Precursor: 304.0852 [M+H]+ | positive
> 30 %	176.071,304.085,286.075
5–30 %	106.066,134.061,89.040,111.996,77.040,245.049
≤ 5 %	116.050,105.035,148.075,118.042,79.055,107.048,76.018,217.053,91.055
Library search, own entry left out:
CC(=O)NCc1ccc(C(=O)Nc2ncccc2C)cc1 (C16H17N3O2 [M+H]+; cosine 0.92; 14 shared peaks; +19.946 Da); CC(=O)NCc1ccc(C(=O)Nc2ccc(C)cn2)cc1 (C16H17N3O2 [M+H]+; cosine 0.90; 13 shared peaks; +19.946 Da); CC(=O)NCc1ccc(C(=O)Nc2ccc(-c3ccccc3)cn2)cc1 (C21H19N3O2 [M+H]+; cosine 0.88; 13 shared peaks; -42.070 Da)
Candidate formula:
C15H14ClN3O2
Characteristic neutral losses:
H2O (water) to 286.075
Translate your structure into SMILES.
CC(=O)NCc1ccc(C(=O)Nc2ccc(Cl)cn2)cc1
Instrument:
Bruker timsTOF Pro 2
Which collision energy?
20/40/60 eV combined
CCS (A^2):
174.5
